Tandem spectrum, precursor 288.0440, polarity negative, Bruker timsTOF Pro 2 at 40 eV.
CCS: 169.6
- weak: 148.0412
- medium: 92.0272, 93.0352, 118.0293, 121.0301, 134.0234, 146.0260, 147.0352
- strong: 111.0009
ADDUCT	[M-H]-
CANDIDATE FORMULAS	C10H9F2N3O5 (+0.9 ppm), C15H12ClNO3 (+2.4 ppm), C13H8F5NO (-4.6 ppm), C10H13Cl2N5O (+5.4 ppm), C11H10F3N3OS (+5.6 ppm); 49 CHNOPSFCl formulas within 10 ppm
FORMULA	C15H12ClNO3
SMILES	O=C(NCc1ccc2c(c1)OCO2)c1ccc(Cl)cc1
